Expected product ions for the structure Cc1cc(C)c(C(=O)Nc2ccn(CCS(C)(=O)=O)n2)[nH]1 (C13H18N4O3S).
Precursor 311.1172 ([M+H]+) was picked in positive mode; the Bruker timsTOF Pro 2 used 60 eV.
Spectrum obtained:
80.0498 19 C5H6N+
81.0008 38 CH5O2S+
81.0579 15 C5H7N+
83.0483 100
84.0556 28 C3H6N3+
94.0659 16 C6H8N+
96.0811 23 C6H10N+
107.0165 50 C3H7O2S+
109.0275 44
110.0348 17 C4H4N3O+
110.0717 24 C5H8N3+
122.0607 39 C7H8NO+
Collision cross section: 171.9
